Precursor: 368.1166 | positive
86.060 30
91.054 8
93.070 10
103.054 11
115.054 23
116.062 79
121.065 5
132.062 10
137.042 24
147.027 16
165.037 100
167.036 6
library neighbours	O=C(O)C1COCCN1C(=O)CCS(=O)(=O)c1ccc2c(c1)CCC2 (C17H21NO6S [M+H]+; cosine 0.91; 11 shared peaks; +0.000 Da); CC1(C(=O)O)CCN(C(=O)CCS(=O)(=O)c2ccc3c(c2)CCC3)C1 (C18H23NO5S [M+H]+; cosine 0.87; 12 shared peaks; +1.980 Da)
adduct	[M+H]+
neutral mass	367.1090
formula	C17H21NO6S
fragments	165.037 C9H9OS+, 137.042 C8H9S+, 116.062 C9H8+, 115.054 C9H7+, 86.060 C4H8NO+
rdbe	8
smiles	O=C(O)C1CN(C(=O)CCS(=O)(=O)c2ccc3c(c2)CCC3)CCO1
instrument	Bruker timsTOF Pro 2
collision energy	60 eV
ccs	186.6
